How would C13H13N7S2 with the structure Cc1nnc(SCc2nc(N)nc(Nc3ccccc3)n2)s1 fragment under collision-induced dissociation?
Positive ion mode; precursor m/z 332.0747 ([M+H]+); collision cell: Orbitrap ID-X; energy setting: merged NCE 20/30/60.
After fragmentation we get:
89.017 = 24 / 101.017 = 5 C3H5N2S+ / 119.060 = 6 / 144.055 = 21 / 150.024 = 9 / 232.065 = 100 C10H10N5S+ / 299.095 = 5 / 332.074 = 50 C13H14N7S2+
